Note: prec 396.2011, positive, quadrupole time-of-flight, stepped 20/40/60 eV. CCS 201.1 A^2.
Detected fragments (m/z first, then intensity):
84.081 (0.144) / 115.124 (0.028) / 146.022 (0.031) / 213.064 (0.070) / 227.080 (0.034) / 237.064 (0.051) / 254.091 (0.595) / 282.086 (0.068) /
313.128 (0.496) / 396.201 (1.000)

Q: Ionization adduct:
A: [M+H]+
Q: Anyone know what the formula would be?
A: C19H24F3N5O
Q: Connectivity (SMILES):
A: C(=O)(Cc1c(C)nn(-c2ccc(C(F)(F)F)cn2)c1C)N(C)C1CCNCC1
